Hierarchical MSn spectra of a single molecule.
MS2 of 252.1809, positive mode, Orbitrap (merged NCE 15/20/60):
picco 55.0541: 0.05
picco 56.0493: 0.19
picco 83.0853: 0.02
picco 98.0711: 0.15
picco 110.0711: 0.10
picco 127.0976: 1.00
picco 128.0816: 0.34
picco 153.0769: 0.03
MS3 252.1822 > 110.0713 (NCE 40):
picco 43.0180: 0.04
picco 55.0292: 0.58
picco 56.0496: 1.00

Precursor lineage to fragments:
C12H22N5O+ -(C7H14N2O)-> C5H8N3+
{"adduct": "[M+H]+", "formula": "C12H21N5O", "smiles": "CCc1n[nH]c(CNC(=O)NC2(C)CCCC2)n1"}
